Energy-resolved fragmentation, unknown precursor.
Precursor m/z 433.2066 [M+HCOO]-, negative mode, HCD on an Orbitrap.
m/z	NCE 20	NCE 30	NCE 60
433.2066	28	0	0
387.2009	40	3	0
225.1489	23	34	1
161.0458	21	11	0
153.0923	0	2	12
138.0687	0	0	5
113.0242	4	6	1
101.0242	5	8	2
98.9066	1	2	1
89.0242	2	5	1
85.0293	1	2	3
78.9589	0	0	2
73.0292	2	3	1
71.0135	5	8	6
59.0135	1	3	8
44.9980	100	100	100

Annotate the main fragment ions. 387.2009 C19H31O8-, 225.1489 C13H21O3-, 161.0458 C6H9O5-, 153.0923 C9H13O2-, 44.9980 CHO2-
Which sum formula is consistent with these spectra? C19H32O8
Please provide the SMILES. C1(C)(C)CC(=O)CC(C)C1(O)C=CC(C)OC1OC(CO)C(O)C(O)C1O
Compound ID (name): Dihydroroseoside
